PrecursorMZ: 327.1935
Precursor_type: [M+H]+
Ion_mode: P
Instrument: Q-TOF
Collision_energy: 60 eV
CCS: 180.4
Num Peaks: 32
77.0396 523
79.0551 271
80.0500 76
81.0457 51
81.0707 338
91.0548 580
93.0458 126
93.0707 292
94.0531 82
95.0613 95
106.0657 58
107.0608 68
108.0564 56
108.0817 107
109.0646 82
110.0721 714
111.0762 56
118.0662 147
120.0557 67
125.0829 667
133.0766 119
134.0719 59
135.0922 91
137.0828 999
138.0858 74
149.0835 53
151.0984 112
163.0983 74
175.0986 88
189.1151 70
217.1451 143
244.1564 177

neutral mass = 326.1855
precursor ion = C17H23N6O+
fragments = 217.1451 C12H17N4+; 137.0828 C6H9N4+; 125.0829 C5H9N4+; 110.0721 C5H8N3+; 93.0707 C7H9+; 91.0548 C7H7+; 81.0707 C6H9+; 79.0551 C6H7+
formula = C17H22N6O
rdbe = 10
groups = aniline nitrogen, pyrrolidine
smiles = Cc1nnc(N2CC3CCCC3(c3nnc(C4CC4)o3)C2)nc1C
